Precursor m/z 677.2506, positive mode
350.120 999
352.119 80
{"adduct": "[2M+Na]+", "formula": "C16H22FNO3S", "instrument": "Bruker timsTOF Pro 2", "collision_energy": "stepped 20/40/60 eV", "ccs": "256.3"}
